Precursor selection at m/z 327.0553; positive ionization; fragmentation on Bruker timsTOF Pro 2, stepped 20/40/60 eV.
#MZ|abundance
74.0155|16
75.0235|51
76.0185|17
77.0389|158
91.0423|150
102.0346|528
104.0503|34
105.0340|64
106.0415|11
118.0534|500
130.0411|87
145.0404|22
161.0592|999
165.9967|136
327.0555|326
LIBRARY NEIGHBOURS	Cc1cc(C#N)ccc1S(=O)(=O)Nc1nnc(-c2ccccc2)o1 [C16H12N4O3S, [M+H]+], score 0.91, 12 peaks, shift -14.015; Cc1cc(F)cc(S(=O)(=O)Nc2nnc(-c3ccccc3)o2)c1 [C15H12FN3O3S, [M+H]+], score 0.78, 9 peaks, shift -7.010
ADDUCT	[M+H]+
NEUTRAL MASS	326.0474
CANDIDATE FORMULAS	C15H10N4O3S (+2.0 ppm), C9H17F3O5S2 (+3.3 ppm), C10H18Cl2F2O5 (-5.9 ppm), C10H13F6O3P (-8.1 ppm), C13H20Cl2O3S (-9.2 ppm); 104 CHNOPSFCl formulas within 10 ppm
FORMULA	C15H10N4O3S
SMILES	c1(-c2ccccc2)nnc(NS(=O)(=O)c2cccc(C#N)c2)o1
